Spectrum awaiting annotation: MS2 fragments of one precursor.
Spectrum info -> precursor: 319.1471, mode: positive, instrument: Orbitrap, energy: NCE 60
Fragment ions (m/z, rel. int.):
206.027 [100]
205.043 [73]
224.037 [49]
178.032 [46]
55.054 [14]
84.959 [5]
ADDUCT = [M+H]+
FORMULA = C17H22N2O2S
SMILES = Cc1sc2ccn(C)c(=O)c2c1C(=O)NC1CCCCCC1
NAME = N-CYCLOHEPTYL-2,5-DIMETHYL-4-OXO-4H,5H-THIENO[3,2-C]PYRIDINE-3-CARBOXAMIDE
